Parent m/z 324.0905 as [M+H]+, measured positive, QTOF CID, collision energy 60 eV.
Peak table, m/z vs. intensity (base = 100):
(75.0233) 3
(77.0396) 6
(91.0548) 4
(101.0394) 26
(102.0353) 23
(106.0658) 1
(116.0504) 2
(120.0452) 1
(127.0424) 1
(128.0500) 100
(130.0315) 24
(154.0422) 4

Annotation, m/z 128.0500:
C9H6N+
How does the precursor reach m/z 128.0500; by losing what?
C9H9ClN2O
Which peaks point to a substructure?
77.0396 = phenyl
From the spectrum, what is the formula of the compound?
C18H14ClN3O
Which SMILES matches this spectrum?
Cc1ccc(NCc2ncc(-c3ccc(C#N)cc3)o2)c(Cl)c1
Name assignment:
4-(2-{[(2-chloro-4-methylphenyl)amino]methyl}-1,3-oxazol-5-yl)benzonitrile
